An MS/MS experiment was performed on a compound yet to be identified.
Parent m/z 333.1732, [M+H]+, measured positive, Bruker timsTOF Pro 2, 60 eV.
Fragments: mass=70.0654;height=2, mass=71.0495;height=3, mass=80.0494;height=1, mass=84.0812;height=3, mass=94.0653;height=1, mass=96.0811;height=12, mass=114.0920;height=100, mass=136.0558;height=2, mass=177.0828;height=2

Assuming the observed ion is [M+H]+, M is 333.1732 - 1.0073 = 332.1659 Da.
Formula: C17H21FN4O2, +3.2 ppm, RDBE 9 (one of 39 candidates at 10 ppm).
The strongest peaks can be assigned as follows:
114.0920 C6H12NO+, loss of C11H10FN3O
96.0811 C6H10N+, loss of C11H12FN3O2
71.0495 C4H7O+, loss of C13H15FN4O
Best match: N-[1-(4-fluorophenyl)-3-methyl-1H-pyrazol-5-yl]-2-(4-hydroxypiperidin-1-yl)acetamide (C17H21FN4O2), SMILES c1(NC(=O)CN2CCC(O)CC2)cc(C)nn1-c1ccc(F)cc1
